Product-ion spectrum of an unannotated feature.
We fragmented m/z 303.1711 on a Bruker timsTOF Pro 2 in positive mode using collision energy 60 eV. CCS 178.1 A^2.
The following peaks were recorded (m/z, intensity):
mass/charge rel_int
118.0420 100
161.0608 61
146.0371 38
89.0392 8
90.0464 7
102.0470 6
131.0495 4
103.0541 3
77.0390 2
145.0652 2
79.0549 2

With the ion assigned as [M+H]+, the free molecule has mass 303.1711 - 1.0073 = 302.1638.
Mass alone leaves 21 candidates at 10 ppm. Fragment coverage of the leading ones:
C10H22N8OS +0.3 ppm, 96%
C17H22N2O3 +2.6 ppm, 99%
C11H23N6O2P +6.0 ppm, 70%
C10H19FN8O2 +7.7 ppm, 71%
C12H20F2N6O -9.4 ppm, 56%
Tied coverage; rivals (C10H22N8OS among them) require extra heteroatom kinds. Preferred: C17H22N2O3, +2.6 ppm, RDBE 8.
Peak-by-peak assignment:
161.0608 C10H9O2+, loss of C7H14N2O
146.0371 C9H6O2+, loss of C8H17N2O
131.0495 C9H7O+, loss of C8H16N2O2
118.0420 C8H6O+, loss of C9H17N2O2
103.0541 C8H7+, loss of C9H16N2O3
102.0470 C8H6+, loss of C9H17N2O3
90.0464 C7H6+, loss of C10H17N2O3
89.0392 C7H5+, loss of C10H18N2O3
What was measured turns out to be C1=C(C(=O)N2CCCC(NC)C2)COc2ccc(OC)cc21, i.e. C17H22N2O3.
